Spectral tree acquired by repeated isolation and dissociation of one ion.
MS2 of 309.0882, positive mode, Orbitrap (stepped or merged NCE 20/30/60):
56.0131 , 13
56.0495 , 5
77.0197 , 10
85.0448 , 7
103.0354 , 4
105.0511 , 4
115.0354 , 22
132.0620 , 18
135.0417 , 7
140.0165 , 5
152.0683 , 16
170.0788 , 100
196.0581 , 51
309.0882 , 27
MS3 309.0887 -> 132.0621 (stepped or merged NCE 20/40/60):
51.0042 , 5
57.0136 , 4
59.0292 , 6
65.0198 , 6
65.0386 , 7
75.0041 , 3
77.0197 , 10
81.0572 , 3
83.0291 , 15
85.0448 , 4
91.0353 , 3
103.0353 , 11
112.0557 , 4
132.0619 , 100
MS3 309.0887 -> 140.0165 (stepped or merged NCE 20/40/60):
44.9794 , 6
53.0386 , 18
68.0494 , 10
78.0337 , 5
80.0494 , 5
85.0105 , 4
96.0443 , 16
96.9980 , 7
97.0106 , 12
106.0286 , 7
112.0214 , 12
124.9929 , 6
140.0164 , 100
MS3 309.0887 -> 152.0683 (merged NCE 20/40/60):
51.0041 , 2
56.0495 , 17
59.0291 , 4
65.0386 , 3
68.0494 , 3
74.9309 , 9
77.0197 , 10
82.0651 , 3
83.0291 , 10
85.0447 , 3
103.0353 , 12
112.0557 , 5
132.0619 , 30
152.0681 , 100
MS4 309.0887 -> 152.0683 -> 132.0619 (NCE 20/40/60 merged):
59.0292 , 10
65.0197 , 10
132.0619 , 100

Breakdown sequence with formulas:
C12H16F3N2O2S+ -(C6H8FNO2S)-> C6H8F2N+
C12H16F3N2O2S+ -(C6H10F3NO)-> C6H6NOS+
C12H16F3N2O2S+ -(C6H7NO2S)-> C6H9F3N+ -(FH)-> C6H8F2N+
{"adduct": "[M+H]+", "formula": "C12H15F3N2O2S", "smiles": "Cc1cscc1NC(=O)N1CCC(O)(C(F)(F)F)CC1"}
